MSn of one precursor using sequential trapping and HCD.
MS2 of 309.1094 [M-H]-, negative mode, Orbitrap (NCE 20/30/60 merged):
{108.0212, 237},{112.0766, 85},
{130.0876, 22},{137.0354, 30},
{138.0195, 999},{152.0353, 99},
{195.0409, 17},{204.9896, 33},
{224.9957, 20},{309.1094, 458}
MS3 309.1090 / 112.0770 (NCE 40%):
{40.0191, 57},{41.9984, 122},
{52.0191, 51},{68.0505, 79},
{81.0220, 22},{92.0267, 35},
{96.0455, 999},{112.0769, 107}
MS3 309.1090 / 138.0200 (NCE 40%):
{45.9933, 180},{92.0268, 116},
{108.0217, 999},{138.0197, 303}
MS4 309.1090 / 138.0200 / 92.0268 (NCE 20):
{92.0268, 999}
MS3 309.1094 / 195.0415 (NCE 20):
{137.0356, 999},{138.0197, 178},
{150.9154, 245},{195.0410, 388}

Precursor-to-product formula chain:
C14H17N2O6-, minus C8H7NO5 gives C6H10NO-
C14H17N2O6-, minus C8H13NO3 gives C6H4NO3-, minus NO2 gives C6H4O-
C14H17N2O6-, minus C6H10O2 gives C8H7N2O4-
Identify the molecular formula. C14H18N2O6
Candidate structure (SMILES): CC(C)(CCC(=O)O)NC(=O)COc1ccc([N+](=O)[O-])cc1
